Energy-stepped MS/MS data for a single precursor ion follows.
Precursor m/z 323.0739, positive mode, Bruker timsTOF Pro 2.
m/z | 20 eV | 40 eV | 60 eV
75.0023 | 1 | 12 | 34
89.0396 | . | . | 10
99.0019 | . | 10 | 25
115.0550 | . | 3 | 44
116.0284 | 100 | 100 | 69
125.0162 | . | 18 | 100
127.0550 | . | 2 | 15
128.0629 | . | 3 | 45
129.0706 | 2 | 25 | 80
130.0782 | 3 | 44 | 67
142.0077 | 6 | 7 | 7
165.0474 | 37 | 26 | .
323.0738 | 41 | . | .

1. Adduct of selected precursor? [M+H]+
2. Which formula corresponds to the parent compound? C14H15ClN4OS
3. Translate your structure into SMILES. Cc1nnc(NC(=O)NC(c2ccc(Cl)cc2)C2CC2)s1
